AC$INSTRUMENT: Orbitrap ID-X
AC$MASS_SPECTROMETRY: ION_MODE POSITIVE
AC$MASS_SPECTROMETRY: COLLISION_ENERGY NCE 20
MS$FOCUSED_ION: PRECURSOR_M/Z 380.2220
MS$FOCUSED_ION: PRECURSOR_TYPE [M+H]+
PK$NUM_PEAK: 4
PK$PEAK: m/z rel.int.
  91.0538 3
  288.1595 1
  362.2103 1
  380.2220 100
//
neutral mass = 379.2147
formula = C24H29NO3
diagnostic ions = 91.0538 = benzyl/tropylium
groups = ketone; methoxy; tertiary amine; benzene ring; piperidine
name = donepezil
smiles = COc1cc2c(cc1OC)C(=O)C(CC1CCN(Cc3ccccc3)CC1)C2
